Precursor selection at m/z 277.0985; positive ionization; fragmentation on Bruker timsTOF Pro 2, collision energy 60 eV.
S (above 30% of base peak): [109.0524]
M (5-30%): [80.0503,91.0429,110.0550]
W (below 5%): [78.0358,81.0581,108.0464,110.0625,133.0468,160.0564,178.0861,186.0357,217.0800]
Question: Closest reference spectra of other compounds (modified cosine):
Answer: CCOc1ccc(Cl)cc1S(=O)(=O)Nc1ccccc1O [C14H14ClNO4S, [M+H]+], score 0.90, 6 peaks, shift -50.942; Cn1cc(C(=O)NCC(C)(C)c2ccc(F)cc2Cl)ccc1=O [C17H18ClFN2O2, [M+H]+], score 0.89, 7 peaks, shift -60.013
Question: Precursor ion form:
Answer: [M+H]+
Question: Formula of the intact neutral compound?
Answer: C14H13FN2O3
Question: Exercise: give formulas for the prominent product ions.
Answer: 109.0524 C6H7NO+; 81.0581 C5H7N+
Question: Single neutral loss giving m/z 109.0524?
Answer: C8H7FNO2
Question: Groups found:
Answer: amide, methoxy, benzene ring, pyridine, aryl fluoride
Question: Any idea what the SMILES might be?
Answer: COc1cc(F)ccc1NC(=O)c1ccn(C)c(=O)c1
